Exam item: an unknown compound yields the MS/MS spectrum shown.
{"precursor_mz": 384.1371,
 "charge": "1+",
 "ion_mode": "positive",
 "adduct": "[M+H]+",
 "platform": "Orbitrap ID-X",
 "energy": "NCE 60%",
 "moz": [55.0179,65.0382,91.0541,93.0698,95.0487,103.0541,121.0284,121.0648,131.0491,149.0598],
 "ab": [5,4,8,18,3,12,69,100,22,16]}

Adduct [M+H]+ -> M = 384.1371 - 1.0073 = 383.1298 Da
With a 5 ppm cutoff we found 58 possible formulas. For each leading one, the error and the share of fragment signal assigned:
C12H17N9O6 -0.9 ppm, 100%
C20H21N3O3S -1.4 ppm, 100%
C17H19F2N3O5 +1.4 ppm, 100%
The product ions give C20H21N3O3S and C12H17N9O6 the same support; formula: C20H21N3O3S (-1.4 ppm, RDBE 12).
Fragments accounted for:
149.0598 C9H9O2+, loss of C11H13N3OS
131.0491 C9H7O+, loss of C11H15N3O2S
121.0648 C8H9O+, loss of C12H13N3O2S
121.0284 C7H5O2+, loss of C13H17N3OS
93.0698 C7H9+, loss of C13H13N3O3S
Likely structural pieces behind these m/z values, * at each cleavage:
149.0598 *C(=O)c1ccccc1OCC
121.0648 *c1ccccc1OCC
121.0284 *Oc1ccccc1C(*)=O
Confirmed: CCOc1ccccc1C(=O)N1CCC(c2nnc(-c3ccsc3)o2)CC1 (C20H21N3O3S).
